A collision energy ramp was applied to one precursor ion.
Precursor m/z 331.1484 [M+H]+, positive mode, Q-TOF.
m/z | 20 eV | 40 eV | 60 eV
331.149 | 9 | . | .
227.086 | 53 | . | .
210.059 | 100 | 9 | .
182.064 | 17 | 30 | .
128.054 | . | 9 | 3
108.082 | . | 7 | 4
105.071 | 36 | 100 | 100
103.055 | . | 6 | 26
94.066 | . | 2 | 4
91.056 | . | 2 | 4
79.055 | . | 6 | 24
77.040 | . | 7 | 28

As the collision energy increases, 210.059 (C10H12NO2S+) gives way to 105.071 (C8H9+) as the dominant ion.
Candidate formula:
C18H22N2O2S
Q: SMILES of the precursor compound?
CC(NC(=O)CSCc1noc2c1CCCC2)c1ccccc1
